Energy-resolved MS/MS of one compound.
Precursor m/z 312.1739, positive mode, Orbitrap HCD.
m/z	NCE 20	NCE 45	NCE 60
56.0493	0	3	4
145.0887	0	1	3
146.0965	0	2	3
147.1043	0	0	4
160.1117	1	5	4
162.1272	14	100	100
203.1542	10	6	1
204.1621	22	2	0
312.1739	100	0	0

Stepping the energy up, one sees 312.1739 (C15H26N3O2S+) lose its lead to 162.1272 (C11H16N+).
Question: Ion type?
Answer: [M+H]+
Question: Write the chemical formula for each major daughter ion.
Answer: 204.1621 C13H20N2+, 203.1542 C13H19N2+, 162.1272 C11H16N+
Question: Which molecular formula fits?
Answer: C15H25N3O2S
Question: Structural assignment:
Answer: Cc1cc(C)c(N2CCN(S(=O)(=O)N(C)C)CC2)c(C)c1
Question: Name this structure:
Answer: 4-mesityl-N,N-dimethyl-1-piperazinesulfonamide
